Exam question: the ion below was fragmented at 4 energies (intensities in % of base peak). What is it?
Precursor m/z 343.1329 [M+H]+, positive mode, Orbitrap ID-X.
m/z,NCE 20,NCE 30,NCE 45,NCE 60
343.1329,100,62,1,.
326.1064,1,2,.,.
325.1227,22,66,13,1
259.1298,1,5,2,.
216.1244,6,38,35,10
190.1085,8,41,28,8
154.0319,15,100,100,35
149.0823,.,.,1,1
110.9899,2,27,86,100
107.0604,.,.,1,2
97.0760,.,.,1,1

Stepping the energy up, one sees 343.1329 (C16H19N6OS+) lose its lead to 110.9899 (C5H3OS+).
1. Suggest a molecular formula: C16H18N6OS
2. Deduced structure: Cc1cc(C)n(-c2ccc(NCCNC(=O)c3cccs3)nn2)n1
